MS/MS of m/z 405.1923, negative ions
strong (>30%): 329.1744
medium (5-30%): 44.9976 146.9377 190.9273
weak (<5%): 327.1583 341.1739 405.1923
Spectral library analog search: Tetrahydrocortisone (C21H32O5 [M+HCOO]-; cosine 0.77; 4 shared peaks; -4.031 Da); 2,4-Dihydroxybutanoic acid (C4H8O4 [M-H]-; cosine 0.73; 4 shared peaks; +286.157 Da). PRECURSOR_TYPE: [M+HCOO]-. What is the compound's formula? C21H28O5. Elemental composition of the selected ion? C22H29O7-. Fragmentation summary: 329.1744 C20H25O4-. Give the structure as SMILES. CC12C=CC(=O)C=C1CCC1C2C(O)CC2(C)C1CCC2(O)C(=O)CO. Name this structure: prednisolone. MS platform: Orbitrap ID-X. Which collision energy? NCE 20.
